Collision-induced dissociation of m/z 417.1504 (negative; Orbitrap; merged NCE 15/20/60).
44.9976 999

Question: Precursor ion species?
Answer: [M+HCOO]-
Question: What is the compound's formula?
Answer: C15H19F3N6O2
Question: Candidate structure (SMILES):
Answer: CC(C)(C)OC(=O)N1CCN(c2ccc3nnc(C(F)(F)F)n3n2)CC1
Question: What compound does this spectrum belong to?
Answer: tert-butyl 4-[3-(trifluoromethyl)-[1,2,4]triazolo[4,3-b]pyridazin-6-yl]piperazine-1-carboxylate
